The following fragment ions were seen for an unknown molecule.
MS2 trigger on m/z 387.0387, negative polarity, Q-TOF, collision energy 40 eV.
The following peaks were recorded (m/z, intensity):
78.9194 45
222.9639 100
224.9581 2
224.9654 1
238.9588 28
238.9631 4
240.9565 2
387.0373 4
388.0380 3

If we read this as [M-H]-, the neutral should be 387.0387 + 1.0073 = 388.0460 Da.
The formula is C15H21BrN2O3S (+0.9 ppm, RDBE 6).
Fragments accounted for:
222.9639 C9H6BrNO-, loss of C6H14NO2S
78.9194 Br-, loss of C15H20N2O3S; bromide
Which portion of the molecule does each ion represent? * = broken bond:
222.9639 *c1cc2c(cc1Br)NC(=O)CC2
The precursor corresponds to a C15H21BrN2O3S species with structure CCC(CC)N(C)S(=O)(=O)c1cc2c(cc1Br)NC(=O)CC2.
